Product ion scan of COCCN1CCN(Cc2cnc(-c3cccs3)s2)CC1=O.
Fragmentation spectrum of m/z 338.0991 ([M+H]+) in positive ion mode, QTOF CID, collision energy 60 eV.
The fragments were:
**+++, 30-100%** 179.9945	167.9942	110.0061
**++, 5-30%** 136.0224	70.9954	98.0838	111.0923	100.0759
CCS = 180.9
